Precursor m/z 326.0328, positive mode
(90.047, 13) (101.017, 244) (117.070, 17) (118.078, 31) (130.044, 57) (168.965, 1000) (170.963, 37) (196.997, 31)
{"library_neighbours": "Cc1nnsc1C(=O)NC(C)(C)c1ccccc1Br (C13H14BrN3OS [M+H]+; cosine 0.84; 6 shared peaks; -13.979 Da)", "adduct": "[M+H]+", "formula": "C13H16BrN3S", "fragments": "196.997 C9H10Br+, 168.965 C7H6Br+, 130.044 C4H8N3S+, 118.078 C9H10+, 101.017 C3H5N2S+", "groups": "secondary amine; benzene ring; aryl bromide", "smiles": "CCC(NCc1nnc(C)s1)c1ccccc1Br", "instrument": "Bruker timsTOF Pro 2", "collision_energy": "40 eV", "ccs": "165.1"}
